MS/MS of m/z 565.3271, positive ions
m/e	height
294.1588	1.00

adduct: [2M+Na]+
neutral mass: 271.1685
formula: C16H21N3O
instrument: Bruker timsTOF Pro 2
collision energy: 20 eV
ccs: 247.3
